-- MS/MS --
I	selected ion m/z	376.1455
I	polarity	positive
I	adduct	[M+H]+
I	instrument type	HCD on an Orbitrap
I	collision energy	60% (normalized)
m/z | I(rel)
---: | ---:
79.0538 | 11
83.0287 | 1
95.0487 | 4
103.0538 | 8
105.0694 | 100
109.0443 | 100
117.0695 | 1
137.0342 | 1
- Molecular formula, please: C22H18FN3O2
- SMILES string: O=c1c2ncccc2n(Cc2ccccc2F)c(=O)n1CCc1ccccc1
